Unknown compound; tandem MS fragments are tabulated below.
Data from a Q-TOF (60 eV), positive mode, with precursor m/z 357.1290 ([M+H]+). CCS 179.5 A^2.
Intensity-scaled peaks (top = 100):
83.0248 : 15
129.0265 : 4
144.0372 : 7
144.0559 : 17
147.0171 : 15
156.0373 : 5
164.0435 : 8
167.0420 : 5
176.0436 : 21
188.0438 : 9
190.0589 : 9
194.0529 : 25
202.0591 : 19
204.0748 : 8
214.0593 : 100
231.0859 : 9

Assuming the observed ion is [M+H]+, M is 357.1290 - 1.0073 = 356.1217 Da.
Elemental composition C14H15F3N6O2 (+2.4 ppm, RDBE 9), picked from 96 formulas within 10 ppm.
Peak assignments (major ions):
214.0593 C9H7F3N3+, loss of C5H9N3O2
202.0591 C8H7F3N3+, loss of C6H9N3O2
194.0529 C9H6F2N3+, loss of C5H10FN3O2
176.0436 C6H5F3N3+, loss of C8H11N3O2
147.0171 C5H2F3N2+, loss of C9H14N4O2
Here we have N-[3-(3-methyl-1,2,4-oxadiazol-5-yl)-1-[4-(trifluoromethyl)pyrimidin-2-yl]pyrrolidin-3-yl]acetamide, C14H15F3N6O2, whose SMILES is CC(=O)NC1(c2nc(C)no2)CCN(c2nccc(C(F)(F)F)n2)C1.
